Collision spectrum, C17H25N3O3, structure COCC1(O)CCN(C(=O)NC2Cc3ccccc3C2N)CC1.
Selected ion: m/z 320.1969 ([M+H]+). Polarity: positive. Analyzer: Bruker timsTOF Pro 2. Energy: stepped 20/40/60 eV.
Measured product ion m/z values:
dominant (> 30 %)	96.0813 [C6H10N+] 303.1718 [C17H23N2O3+]
intermediate (5–30 %)	81.0577 [C5H7N+] 128.1074 [C7H14NO+] 172.0976 [C8H14NO3+]
minor (≤ 5 %)	77.0392 [C6H5+] 79.0547 [C6H7+] 80.0505 [C5H6N+] 94.0656 [C6H8N+] 98.0971 [C6H12N+] 99.0809 [C6H11O+] 132.0814 [C9H10N+] 140.0715 [C7H10NO2+] 146.1182 [C7H16NO2+] 285.1603 [C17H21N2O2+] 320.1973 [C17H26N3O3+]
CCS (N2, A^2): 181.7
